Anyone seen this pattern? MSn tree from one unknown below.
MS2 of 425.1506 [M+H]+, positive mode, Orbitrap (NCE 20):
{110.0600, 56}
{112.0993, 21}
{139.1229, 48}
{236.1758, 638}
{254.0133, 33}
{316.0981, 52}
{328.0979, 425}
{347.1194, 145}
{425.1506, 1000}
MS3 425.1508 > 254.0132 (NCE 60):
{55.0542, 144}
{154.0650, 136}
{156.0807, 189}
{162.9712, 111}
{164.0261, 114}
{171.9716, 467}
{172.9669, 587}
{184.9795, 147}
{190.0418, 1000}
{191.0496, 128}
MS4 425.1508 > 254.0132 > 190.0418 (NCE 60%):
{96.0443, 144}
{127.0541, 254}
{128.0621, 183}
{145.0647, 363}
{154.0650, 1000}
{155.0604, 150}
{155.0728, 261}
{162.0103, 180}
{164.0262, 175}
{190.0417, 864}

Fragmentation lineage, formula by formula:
C20H27Cl2N4O2+ -(C8H17N3O)-> C12H10Cl2NO+
{"formula": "C20H26Cl2N4O2", "smiles": "Cc1nc(CN2CCCN(C(C)C(=O)Nc3cccc(Cl)c3Cl)CC2)oc1C"}
